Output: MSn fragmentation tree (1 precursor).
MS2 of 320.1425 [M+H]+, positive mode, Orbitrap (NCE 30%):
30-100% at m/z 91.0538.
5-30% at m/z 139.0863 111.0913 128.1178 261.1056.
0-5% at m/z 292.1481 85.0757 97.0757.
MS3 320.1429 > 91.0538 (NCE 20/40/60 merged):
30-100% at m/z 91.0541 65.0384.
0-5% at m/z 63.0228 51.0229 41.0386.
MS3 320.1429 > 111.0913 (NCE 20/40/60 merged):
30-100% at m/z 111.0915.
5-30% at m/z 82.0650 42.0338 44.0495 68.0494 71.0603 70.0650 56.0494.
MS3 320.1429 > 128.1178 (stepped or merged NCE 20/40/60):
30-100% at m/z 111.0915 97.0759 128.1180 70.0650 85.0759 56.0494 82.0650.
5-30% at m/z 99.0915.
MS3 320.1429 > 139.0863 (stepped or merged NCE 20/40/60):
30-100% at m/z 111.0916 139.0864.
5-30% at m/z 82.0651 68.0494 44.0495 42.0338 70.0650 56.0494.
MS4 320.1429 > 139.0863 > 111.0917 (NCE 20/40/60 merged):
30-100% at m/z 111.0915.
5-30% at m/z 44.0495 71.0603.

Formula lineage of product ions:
C16H22N3O2S+ -(C9H15N3O2S)-> C7H7+
C16H22N3O2S+ -(C10H11NO2S)-> C6H11N2+
C16H22N3O2S+ -(C10H8O2S)-> C6H14N3+
C16H22N3O2S+ -(C9H11NOS)-> C7H11N2O+ -(CO)-> C6H11N2+
Formula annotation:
C16H21N3O2S
Structural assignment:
O=C1CN(C2CN(C(=O)CSCc3ccccc3)C2)CCN1
